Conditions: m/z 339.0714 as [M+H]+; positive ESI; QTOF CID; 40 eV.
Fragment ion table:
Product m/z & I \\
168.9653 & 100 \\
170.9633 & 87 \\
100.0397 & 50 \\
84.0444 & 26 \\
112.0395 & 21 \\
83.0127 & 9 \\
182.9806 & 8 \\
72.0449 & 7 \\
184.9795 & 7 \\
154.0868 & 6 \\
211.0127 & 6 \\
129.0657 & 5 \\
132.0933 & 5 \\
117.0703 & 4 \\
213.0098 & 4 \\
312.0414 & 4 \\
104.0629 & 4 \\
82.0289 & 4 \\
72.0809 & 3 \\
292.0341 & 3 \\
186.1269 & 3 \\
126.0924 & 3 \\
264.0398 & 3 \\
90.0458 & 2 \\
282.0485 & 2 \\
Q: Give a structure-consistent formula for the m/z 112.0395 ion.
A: C5H6NO2+
Q: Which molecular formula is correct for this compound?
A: C15H19BrN2O2
Q: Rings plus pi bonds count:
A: 7
Q: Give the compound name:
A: N-[2-(3-bromophenyl)-2-methylpropyl]-5-oxopyrrolidine-3-carboxamide
Q: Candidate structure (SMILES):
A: O=C(NCC(C)(C)c1cccc(Br)c1)C1CNC(=O)C1
